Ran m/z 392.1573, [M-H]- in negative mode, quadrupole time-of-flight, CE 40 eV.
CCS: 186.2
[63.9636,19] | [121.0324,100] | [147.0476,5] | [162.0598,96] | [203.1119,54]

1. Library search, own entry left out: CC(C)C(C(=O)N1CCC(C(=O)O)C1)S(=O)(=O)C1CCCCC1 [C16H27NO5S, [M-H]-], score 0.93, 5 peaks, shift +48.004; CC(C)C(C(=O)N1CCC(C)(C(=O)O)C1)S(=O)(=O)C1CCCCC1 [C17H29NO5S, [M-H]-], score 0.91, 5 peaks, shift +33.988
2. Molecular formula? C17H31NO5S2
3. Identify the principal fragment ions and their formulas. 203.1119 C10H19O2S-, 162.0598 C6H12NO2S-, 121.0324 C4H9O2S-
4. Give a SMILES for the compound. CC(C)C(C(=O)N1CCC(C)S(=O)(=O)CC1)S(=O)(=O)C1CCCCC1
